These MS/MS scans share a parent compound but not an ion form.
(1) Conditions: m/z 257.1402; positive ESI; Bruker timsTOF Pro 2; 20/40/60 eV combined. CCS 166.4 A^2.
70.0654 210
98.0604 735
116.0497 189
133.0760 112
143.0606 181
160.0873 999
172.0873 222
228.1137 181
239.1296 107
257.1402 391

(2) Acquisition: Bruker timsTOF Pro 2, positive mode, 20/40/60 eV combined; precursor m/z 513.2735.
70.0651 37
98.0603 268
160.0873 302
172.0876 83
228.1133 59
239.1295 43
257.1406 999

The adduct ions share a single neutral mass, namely 256.1329 from 257.1402 as [M+H]+; 256.1331 from 513.2735 as [2M+H]+.
Question: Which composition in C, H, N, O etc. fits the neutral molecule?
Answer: C14H16N4O
Question: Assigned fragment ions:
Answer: from the [M+H]+ precursor, 172.0873 C10H10N3+, 160.0873 C9H10N3+, 116.0497 C8H6N+, 98.0604 C5H8NO+, 70.0654 C4H8N+
Question: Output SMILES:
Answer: O=C(Nc1cccc(-c2cc[nH]n2)c1)C1CCNC1
Question: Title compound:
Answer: N-[3-(1H-pyrazol-3-yl)phenyl]pyrrolidine-3-carboxamide
